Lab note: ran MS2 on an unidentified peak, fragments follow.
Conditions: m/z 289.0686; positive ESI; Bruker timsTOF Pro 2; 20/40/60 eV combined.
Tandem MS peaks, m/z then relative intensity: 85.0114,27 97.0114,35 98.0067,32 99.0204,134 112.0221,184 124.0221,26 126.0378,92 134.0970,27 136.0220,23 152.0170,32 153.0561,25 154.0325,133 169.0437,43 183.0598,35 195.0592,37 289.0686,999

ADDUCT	[M+H]+
FORMULA	C11H16N2O3S2
SMILES	CC(C)c1ncsc1C(=O)N1CC(S(C)(=O)=O)C1
NAME	5-(3-methanesulfonylazetidine-1-carbonyl)-4-(propan-2-yl)-1,3-thiazole
